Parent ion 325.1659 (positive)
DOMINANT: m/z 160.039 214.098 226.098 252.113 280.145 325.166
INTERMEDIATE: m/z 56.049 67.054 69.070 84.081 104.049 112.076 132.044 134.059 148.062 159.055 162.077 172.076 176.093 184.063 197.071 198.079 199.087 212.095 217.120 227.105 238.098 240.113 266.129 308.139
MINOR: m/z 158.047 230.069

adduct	[M+H]+
candidate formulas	C18H20N4O2 (0.0 ppm), C15H29FO2S2 (-2.1 ppm), C11H17FN10O (+4.8 ppm), C15H26F2O3S (+4.8 ppm); 18 CHNOPSFCl formulas within 5 ppm
formula	C18H20N4O2
fragments	280.145 C17H18N3O+, 252.113 C15H14N3O+, 226.098 C13H12N3O+, 214.098 C12H12N3O+, 199.087 C12H11N2O+
neutral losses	CH3NO (formamide (or NH3 + CO)) to 280.145
smiles	CCc1nc(N2CCC(C(N)=O)CC2)c2oc3ccccc3c2n1
instrument	Orbitrap ID-X
collision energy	NCE 60
